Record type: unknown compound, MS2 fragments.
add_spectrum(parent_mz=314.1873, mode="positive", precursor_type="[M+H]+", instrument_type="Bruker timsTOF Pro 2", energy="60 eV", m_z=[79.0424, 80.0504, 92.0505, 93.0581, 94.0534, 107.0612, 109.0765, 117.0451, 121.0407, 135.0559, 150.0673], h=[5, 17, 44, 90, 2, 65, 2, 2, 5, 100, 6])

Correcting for [M+H]+, the parent compound comes out at 314.1873 - 1.0073 = 313.1800 Da.
formula_candidates=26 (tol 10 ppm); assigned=C18H23N3O2; error=+3.2 ppm; rdbe=9
Fragment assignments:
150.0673 C7H8N3O+, loss of C11H16O
135.0559 C7H7N2O+, loss of C11H17NO
107.0612 C6H7N2+, loss of C12H17NO2
93.0581 C6H7N+, loss of C12H17N2O2
92.0505 C6H6N+, loss of C12H18N2O2
80.0504 C5H6N+, loss of C13H18N2O2
79.0424 C5H5N+, loss of C13H19N2O2
Candidate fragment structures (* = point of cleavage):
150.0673 *NC(=O)NCc1cccnc1
135.0559 *C(=O)NCc1cccnc1
107.0612 *NCc1cccnc1
93.0581 *Cc1cccnc1
Answer: 3-{2-[2-(propan-2-yl)phenoxy]ethyl}-1-[(pyridin-3-yl)methyl]urea; C18H23N3O2; CC(C)c1ccccc1OCCNC(=O)NCc1cccnc1
